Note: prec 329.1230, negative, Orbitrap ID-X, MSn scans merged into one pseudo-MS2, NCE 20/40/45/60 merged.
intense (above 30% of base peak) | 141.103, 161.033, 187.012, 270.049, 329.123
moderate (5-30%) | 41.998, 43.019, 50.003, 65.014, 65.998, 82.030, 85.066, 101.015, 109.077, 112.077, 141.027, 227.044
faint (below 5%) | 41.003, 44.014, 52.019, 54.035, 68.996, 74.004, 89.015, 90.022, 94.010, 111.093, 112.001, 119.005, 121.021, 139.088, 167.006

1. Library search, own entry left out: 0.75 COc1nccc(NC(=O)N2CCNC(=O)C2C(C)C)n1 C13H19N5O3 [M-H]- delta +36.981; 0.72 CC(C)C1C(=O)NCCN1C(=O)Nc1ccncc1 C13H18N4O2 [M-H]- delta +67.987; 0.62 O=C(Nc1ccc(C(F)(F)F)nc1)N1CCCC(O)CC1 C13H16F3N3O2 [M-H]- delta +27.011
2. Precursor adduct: [M-H]-
3. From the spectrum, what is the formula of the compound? C14H17F3N4O2
4. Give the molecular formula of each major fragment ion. 270.049 C11H7F3N3O2-; 187.012 C7H2F3N2O-; 161.033 C6H4F3N2-
5. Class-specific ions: 41.998 = cyanate
6. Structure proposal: CC(C)C1C(=O)NCCN1C(=O)Nc1ccc(C(F)(F)F)nc1
